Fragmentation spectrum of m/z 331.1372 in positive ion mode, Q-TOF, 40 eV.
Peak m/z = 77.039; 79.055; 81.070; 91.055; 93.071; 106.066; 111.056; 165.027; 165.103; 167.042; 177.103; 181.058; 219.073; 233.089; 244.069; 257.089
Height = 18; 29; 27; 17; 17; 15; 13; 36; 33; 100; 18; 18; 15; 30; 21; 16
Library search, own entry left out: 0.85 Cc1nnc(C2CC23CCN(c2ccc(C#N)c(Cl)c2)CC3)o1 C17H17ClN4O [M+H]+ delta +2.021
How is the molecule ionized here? [M+H]+
What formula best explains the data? C17H16F2N4O
Structure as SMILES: Cc1nnc(C2CC23CCN(c2c(F)cc(C#N)cc2F)CC3)o1
